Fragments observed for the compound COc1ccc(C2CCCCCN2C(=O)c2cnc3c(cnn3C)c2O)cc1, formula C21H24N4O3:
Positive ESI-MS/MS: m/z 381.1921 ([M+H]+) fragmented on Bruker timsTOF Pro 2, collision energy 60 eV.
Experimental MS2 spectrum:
(121.065, 100.0), (176.046, 91.1), (148.051, 23.3), (91.054, 20.4), (93.046, 20.3), (132.057, 17.5), (120.056, 17.0), (147.082, 12.3), (77.039, 7.2), (115.055, 7.1), (175.062, 5.6), (108.056, 5.0), (107.049, 4.4), (118.040, 2.9), (124.051, 2.6), (81.070, 2.3), (78.047, 2.3), (79.054, 2.3), (79.029, 2.0)
CCS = 185.2
